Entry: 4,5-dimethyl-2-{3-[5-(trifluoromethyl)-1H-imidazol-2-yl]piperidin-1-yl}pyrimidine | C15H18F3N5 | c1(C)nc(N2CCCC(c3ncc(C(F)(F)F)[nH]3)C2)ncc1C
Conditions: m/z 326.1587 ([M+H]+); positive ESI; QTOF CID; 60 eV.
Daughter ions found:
**abundant [30-100%]** 107.0608 / 124.0874 / 132.0689 / 136.0874 / 143.0424 / 150.1032 / 163.0675 / 168.0501 / 183.0738 / 187.0485 / 188.0563 / 203.0797
